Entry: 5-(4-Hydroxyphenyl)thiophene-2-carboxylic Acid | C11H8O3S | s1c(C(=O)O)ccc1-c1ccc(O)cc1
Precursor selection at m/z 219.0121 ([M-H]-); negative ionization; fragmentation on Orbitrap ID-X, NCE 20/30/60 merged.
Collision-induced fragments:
Product m/z | 56.980 | 117.034 | 129.034 | 141.034 | 143.050 | 146.019 | 174.014 | 175.021 | 219.011
abundance | 17 | 13 | 4 | 3 | 16 | 5 | 13 | 100 | 33
ann | - | - | - | - | - | C9H6S- | C10H6OS- | C10H7OS- | C11H7O3S-
